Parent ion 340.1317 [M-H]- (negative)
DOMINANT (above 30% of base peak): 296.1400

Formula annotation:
C18H19N3O4
Parent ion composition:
C18H18N3O4-
Top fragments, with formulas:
296.1400 C17H18N3O2-
Annotated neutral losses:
CO2 (carbon dioxide) to 296.1400
What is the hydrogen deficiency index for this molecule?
11
What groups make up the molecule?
carboxylic acid, amide, benzene ring, furan, pyrazole
Predicted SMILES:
OC(=O)c1cc2cc(NC(=O)c3cn(C(C)(C)C)nc3C)ccc2o1
Which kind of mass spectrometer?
Bruker timsTOF Pro 2
CE:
20 eV
CCS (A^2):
200.5
